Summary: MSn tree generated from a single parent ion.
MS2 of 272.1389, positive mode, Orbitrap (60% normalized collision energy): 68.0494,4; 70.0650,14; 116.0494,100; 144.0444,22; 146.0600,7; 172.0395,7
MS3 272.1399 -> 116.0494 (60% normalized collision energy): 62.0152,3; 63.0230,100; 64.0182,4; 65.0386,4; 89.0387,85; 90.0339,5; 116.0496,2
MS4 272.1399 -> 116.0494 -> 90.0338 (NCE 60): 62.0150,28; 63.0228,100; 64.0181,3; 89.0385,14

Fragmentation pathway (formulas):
C15H18N3O2+ -(C7H12N2O2)-> C8H6N+ -(C2H2)-> C6H4N+
In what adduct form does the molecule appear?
[M+H]+
Top-ranked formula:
C15H17N3O2
Identify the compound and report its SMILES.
CN(C(=O)c1cc(=O)[nH]c2ccccc12)C1CCNC1
